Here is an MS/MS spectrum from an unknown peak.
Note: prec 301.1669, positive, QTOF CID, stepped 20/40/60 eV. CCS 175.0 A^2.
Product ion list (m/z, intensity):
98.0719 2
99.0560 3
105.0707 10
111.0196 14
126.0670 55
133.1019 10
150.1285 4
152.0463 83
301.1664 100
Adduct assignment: [M+H]+
Neutral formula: C16H20N4O2
Give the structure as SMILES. COc1ncncc1NC(=O)NCC(C)c1cccc(C)c1
Name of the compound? 3-(4-methoxypyrimidin-5-yl)-1-[2-(3-methylphenyl)propyl]urea
